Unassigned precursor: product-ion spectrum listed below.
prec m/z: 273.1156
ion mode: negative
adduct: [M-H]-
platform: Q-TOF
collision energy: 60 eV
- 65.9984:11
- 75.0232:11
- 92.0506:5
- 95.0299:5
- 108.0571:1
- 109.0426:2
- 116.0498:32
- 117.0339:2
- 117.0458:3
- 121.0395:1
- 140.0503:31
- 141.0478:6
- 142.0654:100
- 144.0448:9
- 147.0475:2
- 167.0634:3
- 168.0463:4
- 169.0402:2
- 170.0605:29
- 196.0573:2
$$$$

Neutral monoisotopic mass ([M-H]-): 273.1156 + 1.0073 = 274.1229 Da
Mass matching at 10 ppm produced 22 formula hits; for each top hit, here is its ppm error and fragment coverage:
C14H15FN4O -0.4 ppm, 100%
C16H19ClN2 -2.9 ppm, 95%
C17H14N4 +3.8 ppm, 87%
C7H12F2N10 +5.2 ppm, 89%
C14H18N4S -8.5 ppm, 91%
Note: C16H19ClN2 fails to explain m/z 95.0299, but C14H15FN4O accounts for it as C6H4F-.
Formula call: C14H15FN4O | -0.4 ppm | RDBE 9
Working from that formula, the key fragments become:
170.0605 C11H8NO-, loss of C3H6FN3
144.0448 C9H6NO-, loss of C5H8FN3
142.0654 C10H8N-, loss of C4H6FN3O
116.0498 C8H6N-, loss of C6H8FN3O
95.0299 C6H4F-, loss of C8H10N4O
75.0232 C6H3-, loss of C8H11FN4O
The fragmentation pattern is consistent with N(Cc1ccccc1F)(C(=O)c1n[nH]nc1C)C1CC1, formula C14H15FN4O.
